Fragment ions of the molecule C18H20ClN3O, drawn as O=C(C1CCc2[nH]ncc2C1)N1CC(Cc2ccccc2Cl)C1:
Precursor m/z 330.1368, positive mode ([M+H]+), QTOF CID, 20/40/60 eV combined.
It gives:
<peaks>
77.0396	4 = C6H5+
80.0505	3 = C5H6N+
81.0457	3 = C4H5N2+
94.0658	12 = C6H8N+
104.0507	2 = C7H6N+
121.0767	65 = C7H9N2+
125.0160	17 = C7H6Cl+
128.0626	2 = C10H8+
129.0705	5 = C10H9+
130.0782	6 = C10H10+
149.0717	6 = C8H9N2O+
165.0471	6 = C10H10Cl+
182.0740	19 = C10H13ClN+
330.1377	100 = C18H21ClN3O+
</peaks>
CCS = 177.5
